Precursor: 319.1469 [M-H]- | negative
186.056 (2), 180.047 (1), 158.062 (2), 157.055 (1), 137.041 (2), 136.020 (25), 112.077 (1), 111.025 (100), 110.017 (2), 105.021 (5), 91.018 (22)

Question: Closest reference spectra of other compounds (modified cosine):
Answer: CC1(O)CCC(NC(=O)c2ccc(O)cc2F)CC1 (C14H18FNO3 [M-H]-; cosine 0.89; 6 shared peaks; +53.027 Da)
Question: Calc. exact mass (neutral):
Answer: 320.1536
Question: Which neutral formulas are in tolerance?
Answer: C8H23F2N6O3P (+1.4 ppm), C17H21FN2O3 (+1.7 ppm), C11H22FN6O2P (+5.0 ppm), C15H18F2N6 (-6.0 ppm), C12H24N4O4S (+7.3 ppm); 33 CHNOPSFCl formulas within 10 ppm
Question: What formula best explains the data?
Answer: C17H21FN2O3
Question: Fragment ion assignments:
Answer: 136.020 C7H3FNO-, 111.025 C6H4FO-, 91.018 C6H3O-
Question: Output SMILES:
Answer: O=C(NC1CCN(C(=O)C2CCCC2)C1)c1ccc(O)cc1F
Question: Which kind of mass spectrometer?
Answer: Bruker timsTOF Pro 2
Question: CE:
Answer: 60 eV
Question: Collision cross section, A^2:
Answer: 186.9
